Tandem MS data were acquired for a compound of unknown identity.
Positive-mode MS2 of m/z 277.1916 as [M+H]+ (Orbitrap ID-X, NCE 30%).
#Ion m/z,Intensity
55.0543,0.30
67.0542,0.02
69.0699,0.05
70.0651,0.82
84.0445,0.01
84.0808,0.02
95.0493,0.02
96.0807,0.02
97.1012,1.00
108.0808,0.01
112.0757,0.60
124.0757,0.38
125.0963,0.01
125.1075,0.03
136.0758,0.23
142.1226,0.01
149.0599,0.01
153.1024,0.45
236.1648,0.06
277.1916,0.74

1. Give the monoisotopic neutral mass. 276.1838
2. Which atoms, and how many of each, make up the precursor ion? C16H25N2O2+
3. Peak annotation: 153.1024 C8H13N2O+; 136.0758 C8H10NO+; 124.0757 C7H10NO+; 112.0757 C6H10NO+; 97.1012 C7H13+; 70.0651 C4H8N+; 69.0699 C5H9+; 55.0543 C4H7+
4. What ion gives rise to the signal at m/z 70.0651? C4H8N+
5. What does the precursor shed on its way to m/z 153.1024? C8H12O
6. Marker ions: 70.0651 = pyrrolinium (proline/pyrrolidine immonium)
7. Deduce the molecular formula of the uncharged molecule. C16H24N2O2
8. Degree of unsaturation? 6
9. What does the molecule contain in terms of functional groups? amide, pyrrolidine
10. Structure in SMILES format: Cc1cc(C2CCCN2C(=O)C2CCCCCC2)on1
